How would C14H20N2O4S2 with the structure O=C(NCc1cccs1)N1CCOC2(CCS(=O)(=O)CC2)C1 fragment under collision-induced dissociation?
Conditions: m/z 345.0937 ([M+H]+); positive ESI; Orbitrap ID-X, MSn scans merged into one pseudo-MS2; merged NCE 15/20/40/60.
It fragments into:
m/z | 相対強度 | 帰属
:-: | :-: | :-:
42.034 | 22 | C2H4N+
70.029 | 77 | C3H4NO+
79.054 | 21 | C6H7+
81.070 | 23 | C6H9+
88.039 | 14 | C3H6NO2+
97.010 | 51 | C5H5S+
163.042 | 36 | C6H11O3S+
166.086 | 18 | C9H12NO2+
206.085 | 13 | C8H16NO3S+
232.064 | 90 | C9H14NO4S+
250.074 | 55 | 
261.090 | 100 | C10H17N2O4S+
